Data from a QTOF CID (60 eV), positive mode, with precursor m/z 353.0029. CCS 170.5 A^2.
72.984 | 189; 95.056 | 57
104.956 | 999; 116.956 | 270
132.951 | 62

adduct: [M+H]+
formula: C11H13ClN2O5S2
rdbe: 6
smiles: COC(=O)CC1C(=O)NCCN1S(=O)(=O)c1ccc(Cl)s1
name: methyl 2-{1-[(5-chlorothiophen-2-yl)sulfonyl]-3-oxopiperazin-2-yl}acetate
